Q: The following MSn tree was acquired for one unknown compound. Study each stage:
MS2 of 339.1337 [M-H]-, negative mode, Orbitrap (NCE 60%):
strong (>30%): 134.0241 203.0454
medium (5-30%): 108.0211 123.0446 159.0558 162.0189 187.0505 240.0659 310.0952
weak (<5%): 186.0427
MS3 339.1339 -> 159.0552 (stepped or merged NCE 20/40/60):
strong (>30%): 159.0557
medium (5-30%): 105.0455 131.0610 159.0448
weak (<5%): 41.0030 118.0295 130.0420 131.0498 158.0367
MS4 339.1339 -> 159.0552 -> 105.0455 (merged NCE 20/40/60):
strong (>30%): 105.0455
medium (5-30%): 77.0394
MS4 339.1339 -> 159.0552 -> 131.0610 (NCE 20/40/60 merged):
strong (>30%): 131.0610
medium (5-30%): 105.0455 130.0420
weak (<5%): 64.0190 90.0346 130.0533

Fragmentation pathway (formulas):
C19H19N2O4- -(C10H12O3)-> C9H7N2O- -(C3H2O)-> C6H5N2-
C19H19N2O4- -(C10H12O3)-> C9H7N2O- -(CO)-> C8H7N2-
{"formula": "C19H20N2O4", "smiles": "CCOc1ccc(-c2n[nH]c(C)c2Oc2cccc(OC)c2)c(O)c1"}
